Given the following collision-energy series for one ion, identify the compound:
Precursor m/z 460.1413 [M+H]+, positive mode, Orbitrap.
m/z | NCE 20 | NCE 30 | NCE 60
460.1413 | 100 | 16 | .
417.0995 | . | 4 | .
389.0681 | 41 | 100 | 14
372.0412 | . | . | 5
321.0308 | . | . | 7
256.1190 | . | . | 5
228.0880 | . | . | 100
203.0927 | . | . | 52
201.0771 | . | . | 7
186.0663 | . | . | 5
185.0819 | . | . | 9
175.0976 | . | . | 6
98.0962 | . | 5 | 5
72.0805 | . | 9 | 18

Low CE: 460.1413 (C21H24Cl2N7O+) most intense. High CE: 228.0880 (C11H10N5O+) most intense.
Question: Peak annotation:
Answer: 389.0681 C17H15Cl2N6O+, 228.0880 C11H10N5O+, 72.0805 C4H10N+
Question: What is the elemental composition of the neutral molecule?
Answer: C21H23Cl2N7O
Question: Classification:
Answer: Diazinanes / Piperazines
Question: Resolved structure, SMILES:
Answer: CCN1CCN(c2ncc(-c3cc(=O)nc(Nc4cc(Cl)cc(Cl)c4)[nH]3)c(C)n2)CC1
